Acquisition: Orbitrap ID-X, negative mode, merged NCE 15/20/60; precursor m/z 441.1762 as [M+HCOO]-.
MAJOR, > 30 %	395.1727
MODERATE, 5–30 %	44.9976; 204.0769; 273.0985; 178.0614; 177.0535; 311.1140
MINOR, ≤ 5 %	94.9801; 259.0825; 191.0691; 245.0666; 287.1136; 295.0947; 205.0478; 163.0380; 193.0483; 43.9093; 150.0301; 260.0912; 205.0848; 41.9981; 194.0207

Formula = C21H24N4O4
Smiles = Cn1c(=O)c2cc(C(=O)NCc3ccccc3)n(CC3CCCO3)c2n(C)c1=O
